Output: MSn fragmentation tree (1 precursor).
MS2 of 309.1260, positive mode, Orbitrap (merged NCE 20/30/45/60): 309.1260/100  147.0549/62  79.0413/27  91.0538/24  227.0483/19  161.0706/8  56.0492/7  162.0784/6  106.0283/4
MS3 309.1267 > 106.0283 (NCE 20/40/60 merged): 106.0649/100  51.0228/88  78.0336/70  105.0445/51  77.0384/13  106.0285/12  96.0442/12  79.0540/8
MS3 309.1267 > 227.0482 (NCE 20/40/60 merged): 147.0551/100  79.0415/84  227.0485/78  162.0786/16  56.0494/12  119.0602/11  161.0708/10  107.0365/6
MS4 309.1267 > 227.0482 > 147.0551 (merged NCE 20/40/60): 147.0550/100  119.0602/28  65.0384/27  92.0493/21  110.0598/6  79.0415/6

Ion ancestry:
C15H21N2O3S+ -(C9H17NO2S)-> C6H4NO+
C15H21N2O3S+ -(C6H10)-> C9H11N2O3S+ -(CH4O2S)-> C8H7N2O+
ADDUCT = [M+H]+
FORMULA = C15H20N2O3S
SMILES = C1CCCCC1S(=O)(=O)C1CN(C(=O)c2cccnc2)C1
